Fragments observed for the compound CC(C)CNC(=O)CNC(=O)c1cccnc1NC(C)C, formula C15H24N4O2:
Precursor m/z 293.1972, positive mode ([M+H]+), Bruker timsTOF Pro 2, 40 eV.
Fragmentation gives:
{"peak_list": [[93.045, 11, "C5H5N2+"], [121.040, 37, "C6H5N2O+"], [123.055, 5, "C6H7N2O+"], [145.076, 100, "C9H9N2+"], [150.066, 6, "C7H8N3O+"], [163.087, 48, "C9H11N2O+"], [192.113, 11, "C10H14N3O+"]]}
